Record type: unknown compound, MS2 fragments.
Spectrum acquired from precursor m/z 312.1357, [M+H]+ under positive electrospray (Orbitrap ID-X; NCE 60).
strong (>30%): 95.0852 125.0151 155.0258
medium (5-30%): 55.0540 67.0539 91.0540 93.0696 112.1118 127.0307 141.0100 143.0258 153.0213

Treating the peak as [M+H]+ leaves a neutral of 312.1357 - 1.0073 = 311.1284 Da.
Taking C16H22ClNO3 from the 18 candidates at 5 ppm (-1.3 ppm error, RDBE 6).
Here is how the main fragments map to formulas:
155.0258 C8H8ClO+, loss of C8H15NO2
127.0307 C7H8Cl+, loss of C9H15NO3
125.0151 C7H6Cl+, loss of C9H17NO3; chlorobenzyl
95.0852 C7H11+, loss of C9H12ClNO3
67.0539 C5H7+, loss of C11H16ClNO3
Candidate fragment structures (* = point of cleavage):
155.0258 *Cc1cc(Cl)ccc1OC
127.0307 *Cc1cc(Cl)ccc1*
125.0151 *Cc1cc(Cl)ccc1*
95.0852 *CC1CCCCC1*
So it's COc1ccc(Cl)cc1CC(=O)NC1CCCCC1CO, which fits C16H22ClNO3.
